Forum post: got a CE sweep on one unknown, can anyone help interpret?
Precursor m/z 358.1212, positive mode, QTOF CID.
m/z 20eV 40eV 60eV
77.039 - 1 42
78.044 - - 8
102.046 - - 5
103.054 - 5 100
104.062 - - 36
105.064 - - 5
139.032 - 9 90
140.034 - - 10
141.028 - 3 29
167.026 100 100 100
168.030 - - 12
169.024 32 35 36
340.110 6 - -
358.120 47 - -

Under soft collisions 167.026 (C9H8ClO+) leads; under hard collisions 103.054 (C8H7+) leads.
- Ionization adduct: [M+H]+
- Exercise: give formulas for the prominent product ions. 167.026 C9H8ClO+, 139.032 C8H8Cl+, 103.054 C8H7+, 77.039 C6H5+
- Give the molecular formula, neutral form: C20H20ClNO3
- Top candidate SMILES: c1c(C)c(C)cc(C(=O)N2CC(C(=O)O)C(c3ccccc3)C2)c1Cl
